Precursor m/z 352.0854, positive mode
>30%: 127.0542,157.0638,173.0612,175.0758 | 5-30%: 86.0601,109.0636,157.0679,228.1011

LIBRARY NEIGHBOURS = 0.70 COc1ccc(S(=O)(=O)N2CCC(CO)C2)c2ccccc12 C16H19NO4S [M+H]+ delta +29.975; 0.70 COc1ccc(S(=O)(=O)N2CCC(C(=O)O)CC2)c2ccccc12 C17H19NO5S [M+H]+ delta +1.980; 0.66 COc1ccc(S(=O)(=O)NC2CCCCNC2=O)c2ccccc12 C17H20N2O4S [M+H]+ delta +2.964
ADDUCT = [M+H]+
FORMULA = C16H17NO6S
GROUPS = carboxylic acid; methoxy; sulfonamide; benzene ring; morpholine
SMILES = COc1ccc(S(=O)(=O)N2CCOCC2C(=O)O)c2ccccc12
INSTRUMENT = Bruker timsTOF Pro 2
COLLISION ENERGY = 40 eV
CCS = 183.8
